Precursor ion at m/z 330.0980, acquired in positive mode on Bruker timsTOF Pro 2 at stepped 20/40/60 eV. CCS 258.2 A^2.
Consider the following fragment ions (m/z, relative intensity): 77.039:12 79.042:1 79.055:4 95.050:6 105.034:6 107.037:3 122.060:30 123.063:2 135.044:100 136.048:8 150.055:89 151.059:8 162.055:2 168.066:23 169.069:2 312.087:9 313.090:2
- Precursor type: [M+H]+
- So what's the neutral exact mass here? 329.0899
- Precursor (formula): C17H16NO6+
- Write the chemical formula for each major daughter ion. 150.055 C8H8NO2+; 135.044 C8H7O2+; 122.060 C7H8NO+
- Suggest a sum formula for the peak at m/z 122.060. C7H8NO+
- To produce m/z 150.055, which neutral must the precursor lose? C9H8O4
- Are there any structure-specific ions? 135.044 = methylenedioxybenzyl or methoxybenzoyl; 105.034 = benzoyl; 77.039 = phenyl
- Which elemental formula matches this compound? C17H15NO6
- Sum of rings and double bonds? 11
- Detected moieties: carboxylic acid, amide, methoxy, benzene ring
- Molecular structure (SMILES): COc1ccc(NC(=O)Cc2ccc3c(c2)OCO3)c(C(=O)O)c1
